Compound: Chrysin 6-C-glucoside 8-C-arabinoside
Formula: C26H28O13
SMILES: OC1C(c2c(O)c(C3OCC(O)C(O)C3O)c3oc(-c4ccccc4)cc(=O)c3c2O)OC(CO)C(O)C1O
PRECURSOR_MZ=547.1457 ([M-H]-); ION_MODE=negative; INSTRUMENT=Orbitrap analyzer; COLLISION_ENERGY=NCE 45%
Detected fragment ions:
- + [up to 5%]: 295.0601, 547.1453, 281.0800, 221.0445
- ++ [5 to 30%]: 427.1029, 457.1133, 309.0761, 379.0813, 349.0708, 397.0923
- +++ [over 30%]: 337.0709, 367.0814
